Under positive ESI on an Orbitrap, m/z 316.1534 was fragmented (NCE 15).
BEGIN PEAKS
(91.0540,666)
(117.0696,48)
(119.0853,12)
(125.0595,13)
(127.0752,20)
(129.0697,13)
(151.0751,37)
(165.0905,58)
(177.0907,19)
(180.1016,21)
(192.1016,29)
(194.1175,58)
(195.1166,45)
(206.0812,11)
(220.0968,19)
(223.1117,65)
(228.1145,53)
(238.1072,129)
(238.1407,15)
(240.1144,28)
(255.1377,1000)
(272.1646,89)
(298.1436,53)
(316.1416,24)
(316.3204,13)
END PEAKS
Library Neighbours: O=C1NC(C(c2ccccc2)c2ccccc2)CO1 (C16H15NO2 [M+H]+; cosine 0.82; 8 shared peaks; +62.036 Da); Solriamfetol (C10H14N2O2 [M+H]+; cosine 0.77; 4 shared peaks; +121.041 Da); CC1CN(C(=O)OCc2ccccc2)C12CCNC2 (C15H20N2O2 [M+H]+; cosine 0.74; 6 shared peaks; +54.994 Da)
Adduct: [M+H]+
Candidate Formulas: C12H22N5O3P (+0.3 ppm), C19H22FNS (+1.3 ppm), C9H20F3N7S (+2.6 ppm), C18H21NO4 (-3.0 ppm), C12H26ClNO6 (+4.0 ppm); 17 CHNOPSFCl formulas within 5 ppm
Formula: C18H21NO4
Fragments: 298.1436 C18H20NO3+, 272.1646 C17H22NO2+, 238.1072 C12H16NO4+, 194.1175 C11H16NO2+, 165.0905 C10H13O2+, 151.0751 C9H11O2+, 117.0696 C9H9+, 91.0540 C7H7+
Groups: methoxy; carbamate; benzene ring
Smiles: COc1ccc(CCNC(=O)OCc2ccccc2)cc1OC
